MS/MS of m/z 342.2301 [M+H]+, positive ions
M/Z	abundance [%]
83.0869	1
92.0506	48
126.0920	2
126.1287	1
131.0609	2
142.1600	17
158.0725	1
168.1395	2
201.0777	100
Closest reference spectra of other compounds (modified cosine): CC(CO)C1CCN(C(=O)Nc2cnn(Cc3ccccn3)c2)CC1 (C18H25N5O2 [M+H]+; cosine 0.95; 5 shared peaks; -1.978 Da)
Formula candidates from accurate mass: C16H28FN5O2 (+0.4 ppm), C19H27N5O (+3.7 ppm), C14H33FN3O3P (-4.5 ppm), C18H31NO5 (+7.6 ppm); 16 CHNOPSFCl formulas within 10 ppm
State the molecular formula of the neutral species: C19H27N5O
Peak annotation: 201.0777 C10H9N4O+, 142.1600 C9H20N+, 92.0506 C6H6N+
Neutral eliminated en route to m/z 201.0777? C9H19N
Best-matching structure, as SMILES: CC(C)C1CCCN(C(=O)Nc2ccnn2Cc2ccccn2)CC1
What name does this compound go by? 4-(propan-2-yl)-N-{1-[(pyridin-2-yl)methyl]-1H-pyrazol-5-yl}azepane-1-carboxamide
Which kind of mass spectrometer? Bruker timsTOF Pro 2
Energy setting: 40 eV
